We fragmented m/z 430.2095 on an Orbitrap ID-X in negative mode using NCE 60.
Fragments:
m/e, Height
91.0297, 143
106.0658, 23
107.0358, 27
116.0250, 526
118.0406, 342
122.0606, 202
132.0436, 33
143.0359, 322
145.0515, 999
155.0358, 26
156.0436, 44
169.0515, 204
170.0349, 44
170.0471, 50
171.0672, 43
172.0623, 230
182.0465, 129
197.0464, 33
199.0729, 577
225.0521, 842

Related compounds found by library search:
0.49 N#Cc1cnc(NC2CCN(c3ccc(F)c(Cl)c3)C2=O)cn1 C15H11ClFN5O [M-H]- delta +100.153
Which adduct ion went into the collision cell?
[M-H]-
Which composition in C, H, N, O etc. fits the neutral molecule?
C22H25N9O
Which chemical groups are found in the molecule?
amide; tertiary amine; benzene ring; piperazine; pyrazole; pyrimidine
Putative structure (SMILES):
n1cc(Nc2ncnc3[nH]ccc23)c(C(=O)Nc2ccc(CN3CCN(C)CC3)cc2)[nH]1
